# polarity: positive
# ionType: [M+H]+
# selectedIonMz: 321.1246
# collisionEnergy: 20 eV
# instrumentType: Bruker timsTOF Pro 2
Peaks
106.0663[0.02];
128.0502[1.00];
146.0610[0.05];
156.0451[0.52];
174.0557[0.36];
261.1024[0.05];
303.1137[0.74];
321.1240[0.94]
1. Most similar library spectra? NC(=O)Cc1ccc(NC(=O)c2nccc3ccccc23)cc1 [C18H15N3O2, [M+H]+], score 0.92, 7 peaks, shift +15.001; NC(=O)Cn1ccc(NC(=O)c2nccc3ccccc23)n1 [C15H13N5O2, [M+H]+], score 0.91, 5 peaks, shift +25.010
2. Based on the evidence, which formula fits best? C19H16N2O3
3. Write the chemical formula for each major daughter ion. 303.1137 C19H15N2O2+; 261.1024 C17H13N2O+; 174.0557 C10H8NO2+; 156.0451 C10H6NO+; 128.0502 C9H6N+
4. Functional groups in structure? carboxylic acid; amide; benzene ring; pyridine
5. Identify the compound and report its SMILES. O=C(O)CCc1ccc(NC(=O)c2nccc3ccccc23)cc1
